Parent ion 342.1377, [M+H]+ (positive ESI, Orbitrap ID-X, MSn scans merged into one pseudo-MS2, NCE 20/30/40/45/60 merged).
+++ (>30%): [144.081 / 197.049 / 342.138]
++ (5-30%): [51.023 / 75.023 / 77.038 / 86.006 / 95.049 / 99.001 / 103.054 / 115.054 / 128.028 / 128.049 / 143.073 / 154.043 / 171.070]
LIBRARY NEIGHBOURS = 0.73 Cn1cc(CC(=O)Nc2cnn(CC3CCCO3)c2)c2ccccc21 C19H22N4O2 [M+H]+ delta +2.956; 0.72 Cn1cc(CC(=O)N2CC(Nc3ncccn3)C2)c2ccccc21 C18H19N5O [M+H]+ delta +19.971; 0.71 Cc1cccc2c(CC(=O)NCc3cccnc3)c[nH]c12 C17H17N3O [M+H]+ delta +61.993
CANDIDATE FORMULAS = C17H19N5OS (-1.8 ppm), C12H19F4N5S (+2.0 ppm), C9H18ClF2N9O (+3.9 ppm); 24 CHNOPSFCl formulas within 5 ppm
FORMULA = C17H19N5OS
DIAGNOSTIC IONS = 77.038 = phenyl
SMILES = c1cccc2c(CC(=O)NC3CN(c4nnc(C)s4)C3)cn(C)c12
